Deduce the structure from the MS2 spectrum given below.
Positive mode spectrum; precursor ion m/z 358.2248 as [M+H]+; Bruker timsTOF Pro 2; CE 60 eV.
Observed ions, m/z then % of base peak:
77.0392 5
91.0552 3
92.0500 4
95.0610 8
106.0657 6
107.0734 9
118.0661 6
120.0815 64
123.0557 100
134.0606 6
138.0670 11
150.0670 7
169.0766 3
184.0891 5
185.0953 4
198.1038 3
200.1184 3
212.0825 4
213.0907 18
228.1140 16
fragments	228.1140 C13H14N3O+; 138.0670 C6H8N3O+; 123.0557 C6H7N2O+; 120.0815 C8H10N+; 107.0734 C7H9N+
formula	C19H27N5O2
smiles	c1cncc(C)c1CCNC(=O)c1nn(C)cc1CN1CCC(OC)C1
name	4-[(3-methoxypyrrolidin-1-yl)methyl]-1-methyl-N-[2-(3-methylpyridin-4-yl)ethyl]-1H-pyrazole-3-carboxamide
